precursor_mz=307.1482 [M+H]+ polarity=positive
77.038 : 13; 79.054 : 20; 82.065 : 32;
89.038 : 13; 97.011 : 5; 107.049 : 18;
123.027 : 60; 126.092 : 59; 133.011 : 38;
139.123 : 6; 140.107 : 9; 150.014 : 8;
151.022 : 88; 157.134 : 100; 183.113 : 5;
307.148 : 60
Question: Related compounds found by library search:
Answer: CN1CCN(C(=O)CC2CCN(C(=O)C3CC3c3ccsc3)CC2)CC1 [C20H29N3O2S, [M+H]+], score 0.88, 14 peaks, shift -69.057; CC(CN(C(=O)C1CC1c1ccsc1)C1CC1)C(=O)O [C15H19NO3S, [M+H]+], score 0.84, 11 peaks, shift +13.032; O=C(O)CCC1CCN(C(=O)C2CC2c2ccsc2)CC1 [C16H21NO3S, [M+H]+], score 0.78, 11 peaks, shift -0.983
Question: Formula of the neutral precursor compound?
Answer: C16H22N2O2S
Question: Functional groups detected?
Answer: amide, piperidine, thiophene
Question: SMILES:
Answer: CNC(=O)CC1CCN(C(=O)C2CC2c2ccsc2)CC1
Question: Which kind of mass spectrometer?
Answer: Bruker timsTOF Pro 2
Question: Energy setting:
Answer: 20/40/60 eV combined
Question: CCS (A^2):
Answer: 172.8
